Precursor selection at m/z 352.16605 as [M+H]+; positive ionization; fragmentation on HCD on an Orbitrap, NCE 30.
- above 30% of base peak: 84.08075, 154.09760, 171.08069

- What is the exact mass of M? 351.1583
- Possible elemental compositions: C13H21N9OS (-0.6 ppm), C11H23FN7O3P (+1.1 ppm), C20H21N3O3 (+1.4 ppm), C10H19F2N9O3 (+2.5 ppm); 25 CHNOPSFCl formulas within 5 ppm
- Neutral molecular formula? C20H21N3O3
- Exercise: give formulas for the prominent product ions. 171.08069 C12H11O+, 154.09760 C7H12N3O+, 84.08075 C5H10N+
- Which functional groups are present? amide, methoxy, benzene ring, piperidine
- Propose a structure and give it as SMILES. COc1ccc2cccc(CC(=O)N3CCCCC3c3ncon3)c2c1
